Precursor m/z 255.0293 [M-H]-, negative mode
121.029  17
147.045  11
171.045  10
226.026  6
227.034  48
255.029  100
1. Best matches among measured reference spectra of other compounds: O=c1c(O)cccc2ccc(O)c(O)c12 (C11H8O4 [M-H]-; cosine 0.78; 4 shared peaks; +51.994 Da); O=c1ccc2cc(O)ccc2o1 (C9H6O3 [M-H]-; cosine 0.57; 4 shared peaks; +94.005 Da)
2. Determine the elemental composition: C14H8O5
3. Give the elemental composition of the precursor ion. C14H7O5-
4. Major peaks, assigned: 227.034 C13H7O4-; 226.026 C13H6O4-; 121.029 C7H5O2-
5. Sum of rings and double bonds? 11
6. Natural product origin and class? Polyketides > Polycyclic aromatic polyketides
7. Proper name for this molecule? Purpurin
8. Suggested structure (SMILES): O=C1c2ccccc2C(=O)c2c(O)c(O)cc(O)c21
9. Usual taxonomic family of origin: Rubiaceae
10. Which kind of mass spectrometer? Orbitrap ID-X
11. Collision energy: NCE 20/45/60 merged
